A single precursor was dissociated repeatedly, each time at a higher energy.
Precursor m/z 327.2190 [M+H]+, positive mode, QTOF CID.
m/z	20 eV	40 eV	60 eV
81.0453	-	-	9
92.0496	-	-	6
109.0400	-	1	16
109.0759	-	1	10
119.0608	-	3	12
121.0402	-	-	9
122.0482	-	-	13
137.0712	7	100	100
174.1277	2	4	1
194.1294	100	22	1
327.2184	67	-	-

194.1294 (C10H16N3O+) is most intense at low collision energy but is overtaken by 137.0712 (C7H9N2O+) at high collision energy.
Molecular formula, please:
C19H26N4O
Can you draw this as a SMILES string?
CC(C)c1[nH]ncc1C(=O)NCC(C)N1CCc2ccccc2C1
